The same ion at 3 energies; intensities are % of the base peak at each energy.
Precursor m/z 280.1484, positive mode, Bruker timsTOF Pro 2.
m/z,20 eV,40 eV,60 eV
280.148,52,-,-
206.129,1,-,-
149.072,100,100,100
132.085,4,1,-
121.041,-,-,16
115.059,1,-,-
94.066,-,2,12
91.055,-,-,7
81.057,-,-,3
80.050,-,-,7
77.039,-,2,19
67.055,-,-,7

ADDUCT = [M+H]+
FRAGMENTS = 149.072 C8H9N2O+; 121.041 C6H5N2O+
FORMULA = C14H21N3OS
SMILES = CC1CN(C(=O)c2[nH]nc3c2CCCC3)CC(C)S1
